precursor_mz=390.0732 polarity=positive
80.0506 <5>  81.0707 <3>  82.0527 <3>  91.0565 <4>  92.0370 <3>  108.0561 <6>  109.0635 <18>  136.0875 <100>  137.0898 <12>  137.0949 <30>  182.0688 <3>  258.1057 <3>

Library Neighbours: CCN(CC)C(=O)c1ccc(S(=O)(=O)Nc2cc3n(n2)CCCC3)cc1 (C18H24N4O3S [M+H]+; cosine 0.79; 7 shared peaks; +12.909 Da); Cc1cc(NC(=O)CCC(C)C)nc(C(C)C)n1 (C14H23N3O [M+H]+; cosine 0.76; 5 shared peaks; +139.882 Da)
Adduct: [M+H]+
Neutral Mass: 389.0657
Formula: C15H14F3N3O4S
Smiles: O=C(O)c1ccc(S(=O)(=O)Nc2cc3n(n2)CCCC3)cc1C(F)(F)F
Instrument: Bruker timsTOF Pro 2
Collision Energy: 60 eV
Ccs: 185.6
